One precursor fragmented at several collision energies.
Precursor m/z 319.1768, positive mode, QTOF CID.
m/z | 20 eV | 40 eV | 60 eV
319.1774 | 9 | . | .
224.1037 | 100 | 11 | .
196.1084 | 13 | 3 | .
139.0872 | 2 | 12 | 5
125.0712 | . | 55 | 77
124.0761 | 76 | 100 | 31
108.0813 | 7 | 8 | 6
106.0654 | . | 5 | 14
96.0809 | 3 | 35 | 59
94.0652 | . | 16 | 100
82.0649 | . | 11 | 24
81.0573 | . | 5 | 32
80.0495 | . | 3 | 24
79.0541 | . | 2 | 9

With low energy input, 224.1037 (C10H14N3O3+) is the prominent product ion; with high energy input, 94.0652 (C6H8N+) is.
ADDUCT	[M+H]+
FORMULA	C16H22N4O3
SMILES	Cn1cccc1C1COCCN1Cc1cc(=O)n(C)c(=O)n1C
